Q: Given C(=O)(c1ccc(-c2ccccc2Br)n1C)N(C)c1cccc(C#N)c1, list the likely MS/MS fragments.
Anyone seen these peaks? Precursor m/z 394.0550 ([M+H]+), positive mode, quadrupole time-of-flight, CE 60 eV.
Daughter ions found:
90.0353 6
102.0345 25
103.0419 9
104.0496 26
114.0461 8
115.0536 7
131.0608 70
154.0663 20
159.0556 11
182.0610 16
192.9649 100
261.9864 26
